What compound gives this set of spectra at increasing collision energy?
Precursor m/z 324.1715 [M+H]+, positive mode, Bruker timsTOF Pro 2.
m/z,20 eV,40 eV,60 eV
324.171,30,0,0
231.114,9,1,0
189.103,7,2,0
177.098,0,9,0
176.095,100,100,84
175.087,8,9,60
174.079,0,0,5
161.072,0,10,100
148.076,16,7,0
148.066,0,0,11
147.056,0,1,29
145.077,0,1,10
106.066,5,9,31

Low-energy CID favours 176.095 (C10H12N2O+), whereas high-energy CID favours 161.072 (C9H9N2O+).
{"formula": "C19H21N3O2", "smiles": "CC(=O)Nc1ccccc1CN1CCN2CCOc3cccc1c32"}
